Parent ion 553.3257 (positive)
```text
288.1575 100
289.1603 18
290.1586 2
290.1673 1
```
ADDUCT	[2M+Na]+
FORMULA	C15H23NO3
INSTRUMENT	Bruker timsTOF Pro 2
COLLISION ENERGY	40 eV
CCS	234.1
